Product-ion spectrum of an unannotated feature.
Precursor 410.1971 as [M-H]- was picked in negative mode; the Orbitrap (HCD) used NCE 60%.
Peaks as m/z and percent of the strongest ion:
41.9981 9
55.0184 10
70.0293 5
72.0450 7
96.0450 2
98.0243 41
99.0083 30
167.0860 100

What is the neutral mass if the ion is [M-H]-? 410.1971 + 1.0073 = 411.2044 Da.
The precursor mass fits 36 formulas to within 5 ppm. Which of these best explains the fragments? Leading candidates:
C24H29NO5 -0.5 ppm, 100%
C14H27F2N7O5 +0.5 ppm, 100%
C16H33N3O7S +1.1 ppm, 100%
C19H30ClN5O3 +1.6 ppm, 100%
C18H30N5O4P +2.0 ppm, 100%
Fragment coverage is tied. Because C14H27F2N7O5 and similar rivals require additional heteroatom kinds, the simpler C24H29NO5 is chosen (-0.5 ppm; RDBE 11).
Sub-formulas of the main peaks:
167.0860 C13H11-, loss of C11H17NO5
99.0083 C4H3O3-, loss of C20H25NO2
98.0243 C4H4NO2-, loss of C20H24O3
55.0184 C3H3O-, loss of C21H25NO4
41.9981 CNO-, loss of C23H28O4; cyanate
Verdict: Sacubitril, formula C24H29NO5, SMILES O=C(OCC)C(C)CC(Cc1ccc(-c2ccccc2)cc1)NC(=O)CCC(=O)O.
How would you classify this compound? Benzene and substituted derivatives / Biphenyls and derivatives
